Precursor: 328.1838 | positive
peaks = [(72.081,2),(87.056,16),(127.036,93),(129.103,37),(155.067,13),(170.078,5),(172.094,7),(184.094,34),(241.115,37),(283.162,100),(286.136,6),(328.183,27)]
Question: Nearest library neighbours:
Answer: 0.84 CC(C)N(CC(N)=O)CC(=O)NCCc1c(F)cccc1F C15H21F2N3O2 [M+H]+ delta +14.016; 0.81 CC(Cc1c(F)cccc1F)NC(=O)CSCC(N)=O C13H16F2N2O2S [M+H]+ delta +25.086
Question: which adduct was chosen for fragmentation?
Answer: [M+H]+
Question: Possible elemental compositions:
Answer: C17H27FNO2P (+0.5 ppm), C16H23F2N3O2 (+2.1 ppm), C19H22FN3O (+5.6 ppm), C12H30N3O3PS (+6.0 ppm), C9H20F3N9O (+6.8 ppm); 28 CHNOPSFCl formulas within 10 ppm
Question: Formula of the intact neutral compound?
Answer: C16H23F2N3O2
Question: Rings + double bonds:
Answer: 6
Question: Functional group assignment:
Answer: amide, tertiary amine, benzene ring, aryl fluoride
Question: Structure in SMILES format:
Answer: CC(Cc1c(F)cccc1F)NC(=O)CN(CC(N)=O)C(C)C
Question: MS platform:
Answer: Bruker timsTOF Pro 2
Question: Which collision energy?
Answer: stepped 20/40/60 eV
Question: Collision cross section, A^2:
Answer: 175.3
